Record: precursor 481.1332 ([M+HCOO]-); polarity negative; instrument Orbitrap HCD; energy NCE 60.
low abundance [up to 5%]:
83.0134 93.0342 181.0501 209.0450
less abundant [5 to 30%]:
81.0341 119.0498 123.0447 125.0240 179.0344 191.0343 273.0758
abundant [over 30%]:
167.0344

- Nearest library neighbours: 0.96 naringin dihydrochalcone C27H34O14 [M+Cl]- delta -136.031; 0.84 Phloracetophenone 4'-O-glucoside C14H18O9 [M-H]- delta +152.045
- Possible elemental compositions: C27H26Cl2O (-2.5 ppm), C14H25Cl2F3N6O2 (-4.2 ppm), C21H24O10 (-4.5 ppm); 128 CHNOPSFCl formulas within 5 ppm
- Empirical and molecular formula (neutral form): C21H24O10
- Write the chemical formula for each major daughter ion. 273.0758 C15H13O5-; 167.0344 C8H7O4-; 123.0447 C7H7O2-
- SMILES: O=C(CCc1ccc(O)cc1)c1c(O)cc(OC2OC(CO)C(O)C(O)C2O)cc1O
- Annotated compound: Trilobatin
- Which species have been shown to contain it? Lithocarpus polystachyus, Lithocarpus litseifolius, Lithocarpus pachyphyllus, among others
